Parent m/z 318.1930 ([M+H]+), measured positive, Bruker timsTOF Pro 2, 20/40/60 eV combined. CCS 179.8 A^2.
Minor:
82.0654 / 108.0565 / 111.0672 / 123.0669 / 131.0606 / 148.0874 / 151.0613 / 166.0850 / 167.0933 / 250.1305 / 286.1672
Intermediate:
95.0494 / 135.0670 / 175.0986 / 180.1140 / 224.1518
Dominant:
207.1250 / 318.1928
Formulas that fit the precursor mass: C16H23N5O2 (+1.7 ppm), C13H27ClF3N3 (+3.7 ppm), C15H28ClN3O2 (-4.0 ppm), C15H27NO6 (+5.9 ppm); 15 CHNOPSFCl formulas within 10 ppm
MolecularFormula: C16H23N5O2
Fragmentation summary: 224.1518 C10H18N5O+; 207.1250 C10H15N4O+; 180.1140 C9H14N3O+; 175.0986 C9H11N4+; 95.0494 C6H7O+
Which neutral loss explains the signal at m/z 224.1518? C6H6O
Ring/double-bond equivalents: 8
Structure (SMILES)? COC1CC(CNC(=O)C=C2CCC2)N(c2cc(N)ncn2)C1
